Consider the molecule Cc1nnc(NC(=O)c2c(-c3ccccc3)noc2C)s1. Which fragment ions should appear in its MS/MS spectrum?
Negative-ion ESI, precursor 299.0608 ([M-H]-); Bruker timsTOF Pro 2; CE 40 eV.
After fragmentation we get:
65.999: 3.6; 72.986: 4.9; 79.030: 8.0 (C4H3N2-); 93.033: 5.8; 103.056: 4.5; 107.025: 3.8 (C5H3N2O-); 114.013: 8.5 (C3H4N3S-); 115.043: 6.7 (C8H5N-); 116.050: 18.2 (C8H6N-); 128.051: 9.3 (C9H6N-); 156.045: 4.0 (C10H6NO-); 158.062: 59.2 (C10H8NO-); 182.072: 7.1; 184.046: 72.9; 185.041: 5.0; 226.062: 100.0
